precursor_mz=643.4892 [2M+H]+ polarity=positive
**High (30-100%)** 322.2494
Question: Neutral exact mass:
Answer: 321.2416
Question: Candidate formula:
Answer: C18H31N3O2
Question: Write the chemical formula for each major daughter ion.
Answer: 322.2494 C18H32N3O2+
Question: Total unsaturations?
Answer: 5
Question: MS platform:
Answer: Bruker timsTOF Pro 2
Question: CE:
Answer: 20 eV
Question: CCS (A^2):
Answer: 268.4
